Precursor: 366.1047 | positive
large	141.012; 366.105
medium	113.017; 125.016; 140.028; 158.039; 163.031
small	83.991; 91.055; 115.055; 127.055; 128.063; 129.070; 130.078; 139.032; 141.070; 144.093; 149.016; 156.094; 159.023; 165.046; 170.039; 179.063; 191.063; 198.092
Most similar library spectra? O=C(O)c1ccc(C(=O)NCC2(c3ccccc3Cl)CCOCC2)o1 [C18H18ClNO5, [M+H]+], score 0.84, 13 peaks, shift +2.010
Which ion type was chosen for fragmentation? [M+H]+
From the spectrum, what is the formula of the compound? C17H20ClN3O2S
Propose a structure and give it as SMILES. C(=O)(NCC1(c2cccc(Cl)c2)CCOCC1)c1csc(NC)n1
Instrument: Bruker timsTOF Pro 2
CE: 20/40/60 eV combined
CCS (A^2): 188.7
